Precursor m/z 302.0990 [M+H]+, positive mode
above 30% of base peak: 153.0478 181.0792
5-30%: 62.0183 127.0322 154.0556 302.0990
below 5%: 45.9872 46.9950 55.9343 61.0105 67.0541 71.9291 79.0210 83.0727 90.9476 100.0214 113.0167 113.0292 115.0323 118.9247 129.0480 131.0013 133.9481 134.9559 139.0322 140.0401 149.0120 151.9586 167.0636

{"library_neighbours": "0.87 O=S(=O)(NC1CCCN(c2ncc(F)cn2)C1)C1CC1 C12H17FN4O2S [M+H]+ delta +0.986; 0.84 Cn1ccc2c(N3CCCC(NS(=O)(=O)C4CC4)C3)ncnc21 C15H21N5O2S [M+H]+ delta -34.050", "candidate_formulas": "C12H19N3O2S2 (-0.5 ppm), C10H20ClNO7 (-3.7 ppm), C14H20ClNO2S (+4.6 ppm), C20H12FNO (+4.8 ppm); 23 CHNOPSFCl formulas within 5 ppm", "formula": "C12H19N3O2S2", "fragments": "181.0792 C9H13N2S+, 167.0636 C8H11N2S+, 154.0556 C7H10N2S+, 153.0478 C7H9N2S+, 127.0322 C5H7N2S+, 62.0183 C2H6S+", "groups": "sulfonamide; piperidine; thiazole", "smiles": "Cc1cnc(N2CCCC(NS(=O)(=O)C3CC3)C2)s1", "name": "N-[1-(5-methyl-1,3-thiazol-2-yl)piperidin-3-yl]cyclopropanesulfonamide", "instrument": "Orbitrap ID-X", "collision_energy": "NCE 45%"}
